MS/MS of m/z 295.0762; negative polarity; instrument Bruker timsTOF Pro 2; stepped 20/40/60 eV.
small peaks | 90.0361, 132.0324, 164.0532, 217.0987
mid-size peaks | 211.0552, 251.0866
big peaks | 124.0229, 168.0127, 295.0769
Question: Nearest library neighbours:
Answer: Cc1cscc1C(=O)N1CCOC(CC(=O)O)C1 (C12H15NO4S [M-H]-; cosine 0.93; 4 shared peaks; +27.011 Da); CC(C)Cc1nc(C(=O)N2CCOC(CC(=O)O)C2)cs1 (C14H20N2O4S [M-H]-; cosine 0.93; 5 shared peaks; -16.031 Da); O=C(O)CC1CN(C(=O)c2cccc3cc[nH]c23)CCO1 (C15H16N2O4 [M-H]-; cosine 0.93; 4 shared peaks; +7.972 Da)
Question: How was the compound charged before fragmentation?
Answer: [M-H]-
Question: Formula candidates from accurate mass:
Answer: C13H16N2O4S (+1.3 ppm), C13H19ClF2OS (+7.3 ppm), C11H19ClFN2O2P (-7.4 ppm), C13H13FN2O5 (+8.9 ppm); 49 CHNOPSFCl formulas within 10 ppm
Question: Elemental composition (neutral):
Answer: C13H16N2O4S
Question: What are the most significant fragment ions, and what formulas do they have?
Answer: 251.0866 C12H15N2O2S-, 168.0127 C7H6NO2S-, 124.0229 C6H6NS-
Question: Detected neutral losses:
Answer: CO2 (carbon dioxide) to 251.0866
Question: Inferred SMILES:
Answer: O=C(O)CC1CN(C(=O)c2csc(C3CC3)n2)CCO1
Question: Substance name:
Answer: 2-[4-(2-cyclopropyl-1,3-thiazole-4-carbonyl)morpholin-2-yl]acetic acid
